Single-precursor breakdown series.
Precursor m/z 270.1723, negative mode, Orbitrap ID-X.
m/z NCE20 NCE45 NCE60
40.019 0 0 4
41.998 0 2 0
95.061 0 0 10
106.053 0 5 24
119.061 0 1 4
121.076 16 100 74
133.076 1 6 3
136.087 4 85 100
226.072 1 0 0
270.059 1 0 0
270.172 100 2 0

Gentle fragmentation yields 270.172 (C15H20N5-) as the main ion, while stronger fragmentation makes 136.087 (C7H10N3-) the main ion.
adduct: [M-H]-
fragments: 136.087 C7H10N3-; 121.076 C7H9N2-; 106.053 C6H6N2-
formula: C15H21N5
smiles: CCc1cc(N2CCC(c3ncc[nH]3)CC2)nc(C)n1
